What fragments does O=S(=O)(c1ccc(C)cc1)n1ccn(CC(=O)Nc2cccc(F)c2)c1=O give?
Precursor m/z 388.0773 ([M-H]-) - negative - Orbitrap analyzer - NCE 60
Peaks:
mz,intensity
41.9980,9
63.9618,56
91.0546,23
95.0244,6
96.0322,4
97.0037,7
107.0495,7
150.0352,3
155.0163,100
188.0617,3
196.0433,2
